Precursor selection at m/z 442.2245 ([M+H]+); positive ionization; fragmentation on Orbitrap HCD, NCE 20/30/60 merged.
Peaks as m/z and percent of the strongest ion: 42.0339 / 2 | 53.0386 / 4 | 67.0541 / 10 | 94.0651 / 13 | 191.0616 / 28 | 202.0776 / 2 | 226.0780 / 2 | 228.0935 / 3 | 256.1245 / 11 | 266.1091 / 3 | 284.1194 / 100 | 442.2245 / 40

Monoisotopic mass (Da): 441.2176
Based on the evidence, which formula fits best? C23H28FN5O3
Key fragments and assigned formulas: 284.1194 C16H15FN3O+, 266.1091 C16H13FN3+, 256.1245 C15H15FN3+, 94.0651 C6H8N+, 67.0541 C5H7+, 53.0386 C4H5+
Deduced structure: CCOC(=O)N1CCN(C(=O)C2CCCN(c3ccc(-c4ccc(F)cc4)nn3)C2)CC1
